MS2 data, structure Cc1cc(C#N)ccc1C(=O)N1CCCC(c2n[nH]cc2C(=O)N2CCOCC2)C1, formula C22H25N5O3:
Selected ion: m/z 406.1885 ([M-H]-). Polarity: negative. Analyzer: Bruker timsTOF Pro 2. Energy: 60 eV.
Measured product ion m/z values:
263.151 <100>
121.077 <80> <C7H9N2->
125.036 <56>
234.125 <56>
206.093 <47>
194.093 <40>
116.051 <38> <C8H6N->
148.052 <36> <C7H6N3O->
246.125 <25>
81.046 <24> <C4H5N2->
261.136 <22>
111.021 <19>
289.128 <18>
150.105 <17> <C8H12N3->
133.041 <14> <C7H5N2O->
95.061 <14> <C5H7N2->
